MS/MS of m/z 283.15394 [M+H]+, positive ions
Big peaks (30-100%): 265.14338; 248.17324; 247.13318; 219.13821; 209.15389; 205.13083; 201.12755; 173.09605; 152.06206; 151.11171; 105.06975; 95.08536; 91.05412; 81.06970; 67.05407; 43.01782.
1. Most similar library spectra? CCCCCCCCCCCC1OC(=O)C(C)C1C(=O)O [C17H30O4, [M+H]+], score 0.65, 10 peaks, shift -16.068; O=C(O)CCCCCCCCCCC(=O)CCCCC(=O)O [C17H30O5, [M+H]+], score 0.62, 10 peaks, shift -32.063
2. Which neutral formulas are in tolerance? C15H22O5 (-0.2 ppm), C11H18F4N4 (-0.3 ppm), C16H18N4O (-5.0 ppm); 11 CHNOPSFCl formulas within 5 ppm
3. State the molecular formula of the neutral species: C15H22O5
4. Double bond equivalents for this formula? 5
5. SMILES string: C1(C)C(=O)OC2OC3(C)CCC4C(C)CCC1C24OO3
6. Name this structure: artemisinin
7. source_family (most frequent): Asteraceae
8. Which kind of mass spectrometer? Orbitrap ID-X, MSn scans merged into one pseudo-MS2
9. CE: stepped or merged NCE 15/20/40/60
